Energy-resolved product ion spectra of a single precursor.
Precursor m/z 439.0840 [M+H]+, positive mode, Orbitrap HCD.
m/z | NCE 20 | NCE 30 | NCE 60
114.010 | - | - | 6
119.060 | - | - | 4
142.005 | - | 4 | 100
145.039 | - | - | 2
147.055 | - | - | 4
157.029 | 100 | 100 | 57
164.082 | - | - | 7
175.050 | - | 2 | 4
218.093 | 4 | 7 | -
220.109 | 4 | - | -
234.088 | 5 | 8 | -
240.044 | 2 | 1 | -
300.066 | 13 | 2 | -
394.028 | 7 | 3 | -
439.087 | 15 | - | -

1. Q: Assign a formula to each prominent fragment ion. 142.005 C6H5ClNO+
2. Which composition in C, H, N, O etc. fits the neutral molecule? C18H19ClN4O5S
3. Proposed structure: c1cc(Cl)cc(NS(=O)(=O)c2cc(-c3[nH]ncc3C(=O)N(C)C)oc2C)c1OC
4. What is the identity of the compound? 5-{4-[(5-CHLORO-2-METHOXYPHENYL)SULFAMOYL]-5-METHYLFURAN-2-YL}-N,N-DIMETHYL-1H-PYRAZOLE-4-CARBOXAMIDE
